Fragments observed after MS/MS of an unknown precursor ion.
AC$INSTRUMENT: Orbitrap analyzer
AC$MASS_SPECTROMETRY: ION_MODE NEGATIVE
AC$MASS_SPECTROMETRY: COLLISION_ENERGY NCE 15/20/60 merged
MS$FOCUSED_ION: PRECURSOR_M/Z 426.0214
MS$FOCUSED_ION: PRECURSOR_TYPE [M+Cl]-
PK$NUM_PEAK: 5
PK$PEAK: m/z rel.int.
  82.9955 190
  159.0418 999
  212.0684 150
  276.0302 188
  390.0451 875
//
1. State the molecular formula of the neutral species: C16H16F3NO3S2
2. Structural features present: sulfonamide; benzene ring; thiophene; trifluoromethyl
3. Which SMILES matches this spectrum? O=S(=O)(NC1(c2cccs2)CCOCC1)c1ccc(C(F)(F)F)cc1
